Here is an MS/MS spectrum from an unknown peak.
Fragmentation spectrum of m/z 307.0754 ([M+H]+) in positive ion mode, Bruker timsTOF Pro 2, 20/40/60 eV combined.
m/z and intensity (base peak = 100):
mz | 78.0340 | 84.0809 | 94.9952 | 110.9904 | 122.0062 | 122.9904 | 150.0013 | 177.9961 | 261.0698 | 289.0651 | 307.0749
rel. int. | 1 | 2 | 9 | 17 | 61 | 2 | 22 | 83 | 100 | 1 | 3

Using [M+H]+, the arithmetic 307.0754 - 1.0073 gives 306.0681 Da for M.
Considering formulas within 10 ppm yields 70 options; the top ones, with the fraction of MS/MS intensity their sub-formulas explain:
C8H13F3N2O7 +2.1 ppm, 70%
C14H14N2O4S +2.3 ppm, 100%
C9H21Cl2N2O3P +4.7 ppm, 62%
C9H15ClN6O2S +5.1 ppm, 72%
The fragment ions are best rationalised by C14H14N2O4S (delta +2.3 ppm, RDBE 9).
Sub-formulas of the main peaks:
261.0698 C13H13N2O2S+, loss of formic acid (or H2O + CO) (CH2O2)
177.9961 C8H4NO2S+, loss of C6H11NO2
150.0013 C7H4NOS+, loss of C7H11NO3
122.0062 C6H4NS+, loss of C8H11NO4
Pieces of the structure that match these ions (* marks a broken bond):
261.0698 *C1(NC(=O)c2ncoc2-c2cccs2)CCCC1
177.9961 *C(=O)c1ncoc1-c1cccs1
150.0013 *c1ncoc1-c1cccs1
The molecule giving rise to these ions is O=C(NC1(C(=O)O)CCCC1)c1ncoc1-c1cccs1 (C14H14N2O4S).
